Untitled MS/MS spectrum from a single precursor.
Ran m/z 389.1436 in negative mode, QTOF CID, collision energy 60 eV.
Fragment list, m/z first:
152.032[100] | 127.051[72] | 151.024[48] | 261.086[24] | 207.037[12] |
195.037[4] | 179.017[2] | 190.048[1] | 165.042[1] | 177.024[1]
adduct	[M-H]-
formula	C19H20F2N4O3
smiles	O=C(c1cc2c(F)c(F)ccc2[nH]1)N1CCC(N2C(=O)OC3CNCC32)CC1
